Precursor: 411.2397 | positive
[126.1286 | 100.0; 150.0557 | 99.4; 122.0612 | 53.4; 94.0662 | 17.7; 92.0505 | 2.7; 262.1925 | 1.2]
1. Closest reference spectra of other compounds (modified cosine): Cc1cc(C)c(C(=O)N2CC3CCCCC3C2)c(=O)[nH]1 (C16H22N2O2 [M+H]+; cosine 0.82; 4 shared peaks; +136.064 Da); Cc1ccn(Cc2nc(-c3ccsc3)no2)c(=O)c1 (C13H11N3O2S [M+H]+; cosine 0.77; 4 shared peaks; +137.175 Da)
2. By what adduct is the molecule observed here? [M+H]+
3. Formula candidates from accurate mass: C18H33F3N4OS (-0.7 ppm), C23H30N4O3 (+1.5 ppm), C16H27FN10O2 (+5.3 ppm), C19H34N6S2 (+9.2 ppm); 65 CHNOPSFCl formulas within 10 ppm
4. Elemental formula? C23H30N4O3
5. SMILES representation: C1CCCN(CC(=O)Nc2ccc(NC(=O)Cn3ccc(C)cc3=O)cc2)CCC1
6. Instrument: Bruker timsTOF Pro 2
7. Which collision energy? 40 eV
8. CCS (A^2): 216.2
